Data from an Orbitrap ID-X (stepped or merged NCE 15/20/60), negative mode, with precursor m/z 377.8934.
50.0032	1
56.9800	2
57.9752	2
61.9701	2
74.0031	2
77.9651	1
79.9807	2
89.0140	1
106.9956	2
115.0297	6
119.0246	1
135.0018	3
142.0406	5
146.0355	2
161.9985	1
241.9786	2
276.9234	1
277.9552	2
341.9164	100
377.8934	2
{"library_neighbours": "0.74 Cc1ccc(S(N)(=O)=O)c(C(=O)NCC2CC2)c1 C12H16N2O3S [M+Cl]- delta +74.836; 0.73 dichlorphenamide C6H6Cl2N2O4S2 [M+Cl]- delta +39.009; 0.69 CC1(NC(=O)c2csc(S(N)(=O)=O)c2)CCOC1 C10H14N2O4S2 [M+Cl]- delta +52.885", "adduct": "[M-H]-", "neutral_mass": "378.9022", "formula": "C8H8Cl3N3O4S2", "fragments": "341.9164 C8H6Cl2N3O4S2-", "rdbe": "5", "name": "Clorsulon", "smiles": "Nc1cc(C(Cl)=C(Cl)Cl)c(S(N)(=O)=O)cc1S(N)(=O)=O"}
